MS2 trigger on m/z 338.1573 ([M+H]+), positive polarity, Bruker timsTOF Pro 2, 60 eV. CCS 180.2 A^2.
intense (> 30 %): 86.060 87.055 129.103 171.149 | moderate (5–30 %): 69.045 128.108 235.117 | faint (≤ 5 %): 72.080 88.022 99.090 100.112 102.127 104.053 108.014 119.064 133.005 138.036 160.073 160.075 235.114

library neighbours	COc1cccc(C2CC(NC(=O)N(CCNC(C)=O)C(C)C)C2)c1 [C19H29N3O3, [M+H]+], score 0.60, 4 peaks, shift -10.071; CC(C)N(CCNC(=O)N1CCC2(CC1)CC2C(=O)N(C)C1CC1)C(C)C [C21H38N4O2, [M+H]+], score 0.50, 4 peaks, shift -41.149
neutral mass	337.1494
formula	C13H27N3O3S2
fragments	171.149 C9H19N2O+; 129.103 C6H13N2O+; 86.060 C4H8NO+
smiles	CCCN(CCC)C(=O)NCCS(=O)(=O)N1CCSCC1
name	3,3-dipropyl-1-[2-(thiomorpholine-4-sulfonyl)ethyl]urea
